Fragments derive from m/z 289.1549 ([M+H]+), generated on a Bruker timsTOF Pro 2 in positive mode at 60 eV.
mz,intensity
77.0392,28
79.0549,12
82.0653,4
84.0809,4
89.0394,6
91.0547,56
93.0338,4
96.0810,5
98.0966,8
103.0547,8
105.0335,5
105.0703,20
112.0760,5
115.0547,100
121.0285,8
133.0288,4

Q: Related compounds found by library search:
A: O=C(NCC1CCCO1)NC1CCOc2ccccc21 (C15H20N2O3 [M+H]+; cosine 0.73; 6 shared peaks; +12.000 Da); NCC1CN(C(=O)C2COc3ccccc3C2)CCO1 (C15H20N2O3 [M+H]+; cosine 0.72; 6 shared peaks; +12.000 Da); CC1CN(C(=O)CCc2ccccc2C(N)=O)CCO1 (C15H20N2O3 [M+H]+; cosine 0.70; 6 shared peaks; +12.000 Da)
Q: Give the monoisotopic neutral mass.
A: 288.1474
Q: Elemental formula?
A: C16H20N2O3
Q: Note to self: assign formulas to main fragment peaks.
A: 121.0285 C7H5O2+, 115.0547 C9H7+, 105.0703 C8H9+, 103.0547 C8H7+, 98.0966 C6H12N+, 91.0547 C7H7+, 79.0549 C6H7+, 77.0392 C6H5+
Q: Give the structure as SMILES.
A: CC1C(=O)N(C)CCN1C(=O)c1ccccc1OC1CC1
